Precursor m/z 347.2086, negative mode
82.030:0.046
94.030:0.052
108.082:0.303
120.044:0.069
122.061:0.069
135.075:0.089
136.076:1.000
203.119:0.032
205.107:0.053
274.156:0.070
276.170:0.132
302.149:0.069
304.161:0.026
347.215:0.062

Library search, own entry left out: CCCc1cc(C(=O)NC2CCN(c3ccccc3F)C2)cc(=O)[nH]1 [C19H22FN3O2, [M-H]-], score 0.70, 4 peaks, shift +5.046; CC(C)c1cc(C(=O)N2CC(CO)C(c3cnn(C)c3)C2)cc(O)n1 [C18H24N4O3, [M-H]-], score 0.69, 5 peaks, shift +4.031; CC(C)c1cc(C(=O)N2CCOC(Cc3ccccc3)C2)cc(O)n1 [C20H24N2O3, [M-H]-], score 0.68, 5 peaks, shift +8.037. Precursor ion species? [M-H]-. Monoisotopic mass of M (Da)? 348.2161. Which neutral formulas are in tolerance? C18H28N4O3 (-0.8 ppm), C11H28N10OS (-2.7 ppm), C17H33ClN2O3 (-6.0 ppm); 20 CHNOPSFCl formulas within 10 ppm. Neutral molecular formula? C18H28N4O3. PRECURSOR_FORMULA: C18H27N4O3-. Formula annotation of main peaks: 276.170 C15H22N3O2-; 136.076 C8H10NO-; 108.082 C7H10N-. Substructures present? amide, tertiary amine, pyridine. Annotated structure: CCNC(=O)CN1CCCN(C(=O)c2cc(O)nc(C(C)C)c2)CC1. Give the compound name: N-ethyl-2-{4-[2-hydroxy-6-(propan-2-yl)pyridine-4-carbonyl]-1,4-diazepan-1-yl}acetamide. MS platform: Bruker timsTOF Pro 2. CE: 40 eV. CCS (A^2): 185.6.
